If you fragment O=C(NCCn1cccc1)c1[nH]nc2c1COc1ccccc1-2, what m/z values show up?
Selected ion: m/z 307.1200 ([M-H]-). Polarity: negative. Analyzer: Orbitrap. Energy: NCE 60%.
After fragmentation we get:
strong (>30%): 118.029
medium (5-30%): 52.019 [C3H2N-] 66.034 [C4H4N-]
weak (<5%): 171.055
